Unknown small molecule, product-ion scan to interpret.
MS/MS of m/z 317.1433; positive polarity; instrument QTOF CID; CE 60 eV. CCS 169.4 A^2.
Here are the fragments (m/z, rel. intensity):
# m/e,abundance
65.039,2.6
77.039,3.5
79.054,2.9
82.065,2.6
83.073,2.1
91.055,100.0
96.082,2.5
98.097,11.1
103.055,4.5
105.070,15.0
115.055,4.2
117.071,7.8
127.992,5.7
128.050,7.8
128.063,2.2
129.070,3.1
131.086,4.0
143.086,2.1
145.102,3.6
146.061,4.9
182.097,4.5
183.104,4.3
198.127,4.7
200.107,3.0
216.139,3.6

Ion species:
[M+H]+
Neutral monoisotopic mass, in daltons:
316.1358
Annotated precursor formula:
C16H21N4OS+
Formula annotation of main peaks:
198.127 C14H16N+; 146.061 C9H8NO+; 128.050 C9H6N+; 127.992 C3H2N3OS+; 117.071 C9H9+; 105.070 C8H9+; 98.097 C6H12N+; 91.055 C7H7+
Looking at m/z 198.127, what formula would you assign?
C14H16N+
Identify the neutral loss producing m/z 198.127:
C2H5N3OS
Structurally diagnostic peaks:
91.055 = benzyl/tropylium
Q: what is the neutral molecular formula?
C16H20N4OS
Rings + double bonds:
9
Identify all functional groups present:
urea, benzene ring, piperidine
Assigned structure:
CC1(C)CCN(C(=O)Nc2nncs2)CC1c1ccccc1
Compound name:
4,4-dimethyl-3-phenyl-N-(1,3,4-thiadiazol-2-yl)piperidine-1-carboxamide
